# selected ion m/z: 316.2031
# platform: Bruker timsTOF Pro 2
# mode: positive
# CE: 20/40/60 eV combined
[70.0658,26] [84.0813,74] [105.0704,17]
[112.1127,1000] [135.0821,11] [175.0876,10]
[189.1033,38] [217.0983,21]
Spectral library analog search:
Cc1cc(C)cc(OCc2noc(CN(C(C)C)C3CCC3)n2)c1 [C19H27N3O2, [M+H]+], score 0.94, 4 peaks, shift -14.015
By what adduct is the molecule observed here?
[M+H]+
Molecular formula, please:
C18H25N3O2
Any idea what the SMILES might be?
CCCN(Cc1nc(COc2cc(C)cc(C)c2)no1)C1CC1
Best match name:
N-({3-[(3,5-dimethylphenoxy)methyl]-1,2,4-oxadiazol-5-yl}methyl)-N-propylcyclopropanamine
